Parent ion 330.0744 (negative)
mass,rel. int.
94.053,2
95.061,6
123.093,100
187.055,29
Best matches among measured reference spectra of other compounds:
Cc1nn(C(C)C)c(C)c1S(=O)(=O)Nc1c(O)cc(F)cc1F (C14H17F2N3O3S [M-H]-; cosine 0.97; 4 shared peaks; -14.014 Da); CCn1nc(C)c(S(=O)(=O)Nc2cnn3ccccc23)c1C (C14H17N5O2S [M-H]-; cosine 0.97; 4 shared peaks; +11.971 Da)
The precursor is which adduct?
[M-H]-
Formula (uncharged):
C13H15F2N3O3S
Key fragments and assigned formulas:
187.055 C7H11N2O2S-; 123.093 C7H11N2-; 95.061 C5H7N2-
Moieties:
phenol; aniline nitrogen; sulfonamide; benzene ring; pyrazole; aryl fluoride
What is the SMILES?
CCn1nc(C)c(S(=O)(=O)Nc2cc(F)cc(F)c2O)c1C
Which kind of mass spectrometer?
Bruker timsTOF Pro 2
Collision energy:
40 eV
CCS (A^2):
178.5
